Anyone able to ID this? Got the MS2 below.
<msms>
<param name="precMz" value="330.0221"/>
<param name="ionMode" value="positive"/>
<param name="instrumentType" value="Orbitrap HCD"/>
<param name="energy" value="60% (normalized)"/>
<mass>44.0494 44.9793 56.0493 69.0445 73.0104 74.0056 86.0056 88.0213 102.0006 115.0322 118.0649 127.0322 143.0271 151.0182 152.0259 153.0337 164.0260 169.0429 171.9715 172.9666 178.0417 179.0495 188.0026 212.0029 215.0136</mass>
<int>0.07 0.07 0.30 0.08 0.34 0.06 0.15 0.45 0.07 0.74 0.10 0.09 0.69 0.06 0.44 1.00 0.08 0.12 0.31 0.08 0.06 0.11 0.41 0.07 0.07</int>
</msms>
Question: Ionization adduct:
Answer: [M+H]+
Question: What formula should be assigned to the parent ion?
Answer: C13H14Cl2N3OS+
Question: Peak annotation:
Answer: 152.0259 C8H7ClN+; 143.0271 C5H7N2OS+; 115.0322 C4H7N2S+
Question: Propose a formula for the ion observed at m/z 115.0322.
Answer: C4H7N2S+
Question: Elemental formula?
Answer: C13H13Cl2N3OS
Question: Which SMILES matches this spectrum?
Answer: O=C1CSC(N2CCN(c3ccc(Cl)c(Cl)c3)CC2)=N1
